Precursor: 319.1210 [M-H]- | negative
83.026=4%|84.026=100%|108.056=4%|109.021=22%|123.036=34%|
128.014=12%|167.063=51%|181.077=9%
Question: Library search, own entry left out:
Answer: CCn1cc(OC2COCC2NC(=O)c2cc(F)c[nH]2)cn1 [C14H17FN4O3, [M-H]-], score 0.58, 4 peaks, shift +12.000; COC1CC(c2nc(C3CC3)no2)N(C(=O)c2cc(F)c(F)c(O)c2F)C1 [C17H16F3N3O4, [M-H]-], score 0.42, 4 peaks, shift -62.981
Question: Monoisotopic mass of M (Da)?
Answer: 320.1285
Question: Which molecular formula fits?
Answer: C15H17FN4O3
Question: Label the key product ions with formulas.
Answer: 167.063 C8H8FN2O-, 123.036 C6H4FN2-, 109.021 C5H2FN2-, 84.026 C4H3FN-
Question: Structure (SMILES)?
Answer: CC1CN(C(=O)c2cc(F)c[nH]2)CC(c2nc(C3CC3)no2)O1
Question: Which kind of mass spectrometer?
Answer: Bruker timsTOF Pro 2
Question: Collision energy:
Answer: 40 eV
Question: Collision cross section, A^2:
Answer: 182.4
